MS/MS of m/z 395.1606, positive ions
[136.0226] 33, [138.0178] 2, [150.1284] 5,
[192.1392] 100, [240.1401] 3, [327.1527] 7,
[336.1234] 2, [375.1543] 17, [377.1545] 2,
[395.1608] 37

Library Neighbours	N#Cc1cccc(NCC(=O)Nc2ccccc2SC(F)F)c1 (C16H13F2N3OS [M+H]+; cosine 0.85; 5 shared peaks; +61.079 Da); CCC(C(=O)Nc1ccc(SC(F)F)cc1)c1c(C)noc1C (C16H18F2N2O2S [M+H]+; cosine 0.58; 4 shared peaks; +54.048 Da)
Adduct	[M+H]+
Neutral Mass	394.1527
Candidate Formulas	C20H24F2N2O2S (+1.7 ppm), C19H29ClF2O2S (-2.9 ppm), C12H28FN2O9P (+4.3 ppm), C15H19FN8O4 (+5.1 ppm); 137 CHNOPSFCl formulas within 10 ppm
Formula	C20H24F2N2O2S
Neutral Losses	FH (hydrogen fluoride) to 375.1543
Smiles	CC(=O)NC12CC3CC(C1)CC(C(=O)Nc1ccccc1SC(F)F)(C3)C2
Instrument	Bruker timsTOF Pro 2
Collision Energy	20 eV
Ccs	187.9
